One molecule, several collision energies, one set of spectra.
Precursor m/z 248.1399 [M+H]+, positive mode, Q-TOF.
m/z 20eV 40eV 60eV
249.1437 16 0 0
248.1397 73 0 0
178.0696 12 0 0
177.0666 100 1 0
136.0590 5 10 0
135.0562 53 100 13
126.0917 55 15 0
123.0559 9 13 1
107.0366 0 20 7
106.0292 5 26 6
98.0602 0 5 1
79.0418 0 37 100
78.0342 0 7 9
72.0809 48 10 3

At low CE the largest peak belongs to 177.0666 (C9H9N2O2+); by high CE, 79.0418 (C5H5N+) is largest.
{"formula": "C13H17N3O2", "smiles": "O=C(NCCC(=O)N1CCCC1)c1ccncc1", "name": "N-[3-oxo-3-(pyrrolidin-1-yl)propyl]pyridine-4-carboxamide"}
